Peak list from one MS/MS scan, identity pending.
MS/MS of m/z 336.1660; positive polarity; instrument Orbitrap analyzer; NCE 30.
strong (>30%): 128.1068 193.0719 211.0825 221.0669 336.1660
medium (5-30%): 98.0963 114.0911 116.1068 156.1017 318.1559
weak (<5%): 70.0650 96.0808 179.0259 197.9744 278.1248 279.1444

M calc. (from [M+H]+): 336.1660 - 1.0073 = 335.1587 Da
Candidates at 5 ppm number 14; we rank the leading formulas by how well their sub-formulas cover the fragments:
C15H29NO3S2 -0.5 ppm, 99%
C15H21N5O4 -1.9 ppm, 99%
C11H25F3N3O3P +0.5 ppm, 94%
C10H22ClN9O2 +0.7 ppm, 85%
Equal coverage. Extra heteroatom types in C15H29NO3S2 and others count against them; C15H21N5O4 stands (-1.9 ppm, RDBE 8).
Fragments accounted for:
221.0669 C9H9N4O3+, loss of C6H13NO
193.0719 C8H9N4O2+, loss of C7H13NO2
156.1017 C8H14NO2+, loss of C7H8N4O2
128.1068 C7H14NO+, loss of C8H8N4O3
114.0911 C6H12NO+, loss of C9H10N4O3
The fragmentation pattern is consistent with CC1CN(C(=O)Cn2cnc3c2c(=O)n(C)c(=O)n3C)CC(C)O1, formula C15H21N5O4.
How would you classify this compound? Organoheterocyclic compounds > Imidazopyrimidines
